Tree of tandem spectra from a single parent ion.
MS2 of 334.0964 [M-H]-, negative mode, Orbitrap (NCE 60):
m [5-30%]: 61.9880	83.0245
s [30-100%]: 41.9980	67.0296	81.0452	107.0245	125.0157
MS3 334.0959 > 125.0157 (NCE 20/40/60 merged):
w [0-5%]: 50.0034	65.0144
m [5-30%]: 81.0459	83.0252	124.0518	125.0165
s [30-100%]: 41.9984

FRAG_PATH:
C16H17ClN3O3- -(C9H11N3O3)-> C7H6Cl-
Chemical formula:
C16H18ClN3O3
Molecular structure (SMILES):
CC(C)(Cc1ccccc1Cl)NC(=O)Cn1ccc(C(=O)O)n1
